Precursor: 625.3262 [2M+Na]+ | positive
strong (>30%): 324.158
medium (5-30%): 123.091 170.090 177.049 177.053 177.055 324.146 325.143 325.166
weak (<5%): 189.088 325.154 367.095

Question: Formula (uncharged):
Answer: C18H23NO3
Question: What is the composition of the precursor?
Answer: C36H46N2NaO6+
Question: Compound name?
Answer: 3-{[(4-cyclopropylphenyl)methyl]carbamoyl}cyclohexane-1-carboxylic acid
Question: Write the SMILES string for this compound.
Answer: C1CCC(C(=O)O)CC1C(=O)NCc1ccc(C2CC2)cc1
Question: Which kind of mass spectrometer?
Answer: Bruker timsTOF Pro 2
Question: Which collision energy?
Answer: 60 eV
Question: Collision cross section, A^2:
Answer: 243.8
